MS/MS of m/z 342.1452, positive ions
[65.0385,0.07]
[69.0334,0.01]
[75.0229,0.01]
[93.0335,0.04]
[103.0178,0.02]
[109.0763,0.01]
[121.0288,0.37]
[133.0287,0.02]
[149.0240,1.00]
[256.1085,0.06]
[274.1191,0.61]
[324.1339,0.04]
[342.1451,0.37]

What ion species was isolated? [M+H]+
Mass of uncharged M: 341.1376
Top-ranked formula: C18H19N3O4
Can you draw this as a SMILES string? C(=O)(O)c1cccc(C(=O)N2CCCC(c3noc(C4CC4)n3)C2)c1
Instrument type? Bruker timsTOF Pro 2
CE: 20/40/60 eV combined
Collision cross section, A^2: 180.9
